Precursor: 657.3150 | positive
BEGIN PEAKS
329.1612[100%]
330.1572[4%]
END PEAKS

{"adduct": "[2M+H]+", "neutral_mass": "328.1535", "formula": "C17H20N4O3", "fragments": "329.1612 C17H21N4O3+", "instrument": "Bruker timsTOF Pro 2", "collision_energy": "20 eV", "ccs": "269.7"}
